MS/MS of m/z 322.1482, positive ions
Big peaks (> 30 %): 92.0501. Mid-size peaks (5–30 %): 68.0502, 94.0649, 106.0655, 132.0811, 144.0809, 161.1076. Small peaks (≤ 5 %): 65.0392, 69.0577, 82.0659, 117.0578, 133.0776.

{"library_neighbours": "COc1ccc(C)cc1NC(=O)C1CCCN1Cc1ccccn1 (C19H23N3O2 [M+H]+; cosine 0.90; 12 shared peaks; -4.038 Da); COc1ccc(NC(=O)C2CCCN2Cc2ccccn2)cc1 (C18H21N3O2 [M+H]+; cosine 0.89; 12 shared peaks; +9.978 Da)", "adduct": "[M+H]+", "neutral_mass": "321.1401", "candidate_formulas": "C15H17F2N5O (+2.5 ppm), C11H22F3NO6 (+3.1 ppm), C9H19F4N5O3 (-4.6 ppm), C14H19N5O4 (-8.7 ppm), C9H22ClF2N5O3 (+9.3 ppm); 30 CHNOPSFCl formulas within 10 ppm", "formula": "C15H17F2N5O", "smiles": "O=C(Nc1cnn(C(F)F)c1)C1CCCN1Cc1ccccn1", "instrument": "Bruker timsTOF Pro 2", "collision_energy": "60 eV", "ccs": "177.0"}
